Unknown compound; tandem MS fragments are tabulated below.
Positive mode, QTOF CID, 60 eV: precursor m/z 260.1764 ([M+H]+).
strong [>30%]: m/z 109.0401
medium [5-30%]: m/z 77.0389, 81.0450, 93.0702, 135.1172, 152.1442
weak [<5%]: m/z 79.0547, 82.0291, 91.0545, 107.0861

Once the [M+H]+ adduct is accounted for, M = 260.1764 - 1.0073 = 259.1691 Da.
10 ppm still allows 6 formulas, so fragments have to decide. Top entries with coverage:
C12H22FN3O2 -1.9 ppm, 32%
C15H21N3O +2.6 ppm, 100%
C13H26NO2P -3.8 ppm, 19%
C8H18FN9 +8.5 ppm, 32%
Flag: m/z 152.1442 has no C8H18FN9-derived formula; C15H21N3O gives C10H18N+.
Record: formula C15H21N3O; mass accuracy +2.6 ppm; RDBE 7; chosen by fragment support.
Sub-formulas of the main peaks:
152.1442 C10H18N+, loss of C5H4N2O
135.1172 C10H15+, loss of C5H7N3O
109.0401 C5H5N2O+, loss of C10H17N
93.0702 C7H9+, loss of C8H13N3O
81.0450 C4H5N2+, loss of C11H17NO
Conclusion: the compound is Cc1nc(C(=O)N2CC3CC4CC(C3)CC2C4)c[nH]1, formula C15H21N3O.
Other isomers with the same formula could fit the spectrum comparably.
